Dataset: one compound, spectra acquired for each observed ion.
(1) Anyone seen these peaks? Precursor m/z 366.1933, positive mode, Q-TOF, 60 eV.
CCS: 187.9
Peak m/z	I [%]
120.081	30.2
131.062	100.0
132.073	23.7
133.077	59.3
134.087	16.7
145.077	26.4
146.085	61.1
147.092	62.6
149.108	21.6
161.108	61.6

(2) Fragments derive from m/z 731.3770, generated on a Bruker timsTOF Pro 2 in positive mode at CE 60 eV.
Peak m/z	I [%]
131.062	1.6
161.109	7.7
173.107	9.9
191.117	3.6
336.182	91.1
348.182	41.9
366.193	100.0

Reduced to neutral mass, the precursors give 365.1860 from 366.1933 as [M+H]+; 365.1849 from 731.3770 as [2M+H]+.
Formula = C20H23N5O2
Fragments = from the [M+H]+ precursor, 161.108 C10H13N2+, 147.092 C9H11N2+, 146.085 C9H10N2+, 133.077 C8H9N2+, 131.062 C8H7N2+
Smiles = Cn1cnc2c1CCN(C(=O)Cc1ccc3cn[nH]c3c1)C21CCOCC1
